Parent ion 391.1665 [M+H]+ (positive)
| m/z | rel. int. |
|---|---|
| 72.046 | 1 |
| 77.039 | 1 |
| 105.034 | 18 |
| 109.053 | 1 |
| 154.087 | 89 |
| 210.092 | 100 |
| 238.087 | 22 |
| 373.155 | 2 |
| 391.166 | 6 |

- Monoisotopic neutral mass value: 390.1580
- Formula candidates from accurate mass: C11H26N4O11 (-1.5 ppm), C23H22N2O4 (+3.2 ppm), C20H26N2O4S (-5.4 ppm); 122 CHNOPSFCl formulas within 10 ppm
- From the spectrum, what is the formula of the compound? C23H22N2O4
- Can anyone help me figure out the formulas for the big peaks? 238.087 C15H12NO2+, 210.092 C14H12NO+, 154.087 C8H12NO2+, 105.034 C7H5O+
- Anything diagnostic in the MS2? 105.034 = benzoyl
- Resolved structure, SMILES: O=C(NC(C(=O)N1CCOC(c2ccco2)C1)c1ccccc1)c1ccccc1
- Instrument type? Bruker timsTOF Pro 2
- CE: 20 eV
- CCS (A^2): 192.4
